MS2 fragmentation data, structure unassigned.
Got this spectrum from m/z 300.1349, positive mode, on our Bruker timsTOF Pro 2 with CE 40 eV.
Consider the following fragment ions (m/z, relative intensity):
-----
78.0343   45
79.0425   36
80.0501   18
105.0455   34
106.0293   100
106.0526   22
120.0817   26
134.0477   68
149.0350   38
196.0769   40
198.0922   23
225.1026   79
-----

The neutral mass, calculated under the [M+H]+ assumption, is 300.1349 - 1.0073 = 299.1276 Da.
Entry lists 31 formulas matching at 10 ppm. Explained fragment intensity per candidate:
C16H17N3O3 +2.1 ppm, 100%
C11H18ClN7O +5.0 ppm, 100%
C10H18N7O2P +5.6 ppm, 100%
C9H14FN9O2 +7.3 ppm, 100%
C11H15F2N7O -10.0 ppm, 100%
Tied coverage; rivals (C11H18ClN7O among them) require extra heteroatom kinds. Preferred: C16H17N3O3, +2.1 ppm, RDBE 10.
Can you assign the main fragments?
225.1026 C14H13N2O+, loss of C2H5NO2
134.0477 C7H6N2O+, loss of C9H12NO2
120.0817 C8H10N+, loss of C8H8N2O3; phenylalanine immonium
106.0293 C6H4NO+, loss of C10H14N2O2
105.0455 C6H5N2+, loss of C10H13NO3
79.0425 C5H5N+, loss of C11H13N2O3
78.0343 C5H4N+, loss of C11H14N2O3
The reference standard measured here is N-methoxy-3-phenyl-2-[(pyridin-3-yl)formamido]propanamide, C16H17N3O3, CONC(=O)C(Cc1ccccc1)NC(=O)c1cccnc1.
